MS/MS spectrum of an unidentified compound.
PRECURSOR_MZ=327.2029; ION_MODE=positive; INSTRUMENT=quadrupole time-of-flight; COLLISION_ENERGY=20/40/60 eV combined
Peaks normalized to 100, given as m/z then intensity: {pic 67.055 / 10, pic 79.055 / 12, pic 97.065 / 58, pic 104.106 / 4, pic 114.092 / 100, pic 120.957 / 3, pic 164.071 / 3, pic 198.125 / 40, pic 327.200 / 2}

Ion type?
[M+H]+
How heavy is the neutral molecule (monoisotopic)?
326.1954
Note: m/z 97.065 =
C6H9O+
The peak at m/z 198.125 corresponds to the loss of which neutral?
C6H11NO2
Q: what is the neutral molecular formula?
C15H26N4O4
Substructures:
methoxy, urea
Deduced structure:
CCC(COC)NC(=O)NC(c1nc(C)no1)C1CCOCC1
